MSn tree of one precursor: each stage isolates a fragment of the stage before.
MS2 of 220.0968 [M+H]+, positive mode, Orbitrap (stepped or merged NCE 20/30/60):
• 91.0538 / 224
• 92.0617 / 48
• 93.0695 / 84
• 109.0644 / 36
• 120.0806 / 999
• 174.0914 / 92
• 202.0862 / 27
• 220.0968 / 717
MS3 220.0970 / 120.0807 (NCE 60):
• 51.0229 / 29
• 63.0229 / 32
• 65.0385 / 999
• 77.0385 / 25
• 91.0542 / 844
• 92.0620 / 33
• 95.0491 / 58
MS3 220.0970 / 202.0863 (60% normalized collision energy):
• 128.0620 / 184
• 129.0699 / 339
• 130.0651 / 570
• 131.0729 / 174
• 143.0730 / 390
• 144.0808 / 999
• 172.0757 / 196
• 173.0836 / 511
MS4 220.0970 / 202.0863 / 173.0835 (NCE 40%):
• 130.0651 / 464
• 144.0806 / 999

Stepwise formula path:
C12H14NO3+, minus C4H4O3 gives C8H10N+
C12H14NO3+, minus H2O gives C12H12NO2+, minus CHO gives C11H11NO+
Formula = C12H13NO3
Smiles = Cc1cccc(N2CC(C(=O)O)CC2=O)c1
